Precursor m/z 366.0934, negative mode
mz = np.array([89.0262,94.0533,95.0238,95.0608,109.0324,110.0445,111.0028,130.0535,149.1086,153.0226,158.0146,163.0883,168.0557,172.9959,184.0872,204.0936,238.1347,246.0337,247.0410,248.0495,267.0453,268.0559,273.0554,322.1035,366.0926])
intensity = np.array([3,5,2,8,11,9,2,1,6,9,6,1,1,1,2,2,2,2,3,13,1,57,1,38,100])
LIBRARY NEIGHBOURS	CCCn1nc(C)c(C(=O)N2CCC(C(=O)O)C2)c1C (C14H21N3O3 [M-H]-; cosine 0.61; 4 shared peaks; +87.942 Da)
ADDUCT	[M-H]-
FORMULA	C16H18FN3O4S
FRAGMENTS	322.1035 C15H17FN3O2S-, 268.0559 C11H11FN3O2S-, 248.0495 C11H10N3O2S-, 149.1086 C9H13N2-, 95.0608 C5H7N2-, 94.0533 C5H6N2-
NEUTRAL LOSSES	CO2 (carbon dioxide) to 322.1035
RDBE	9
SMILES	CCc1nc(S(=O)(=O)Nc2ccc(C(=O)O)cc2F)cn1CC1CC1
INSTRUMENT	Bruker timsTOF Pro 2
COLLISION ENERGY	stepped 20/40/60 eV
CCS	195.5
